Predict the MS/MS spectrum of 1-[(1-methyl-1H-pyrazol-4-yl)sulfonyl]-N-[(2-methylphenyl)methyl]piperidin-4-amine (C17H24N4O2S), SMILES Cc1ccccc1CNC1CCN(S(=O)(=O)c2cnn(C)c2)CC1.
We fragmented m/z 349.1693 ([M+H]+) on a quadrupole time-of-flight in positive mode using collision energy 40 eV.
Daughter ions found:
strong (>30%): 105.0705 [C8H9+]
medium (5-30%): 77.0393 [C6H5+] 79.0549 [C6H7+] 145.0072 [C4H5N2O2S+]
weak (<5%): 103.0548 [C8H7+]
Collision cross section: 183.6
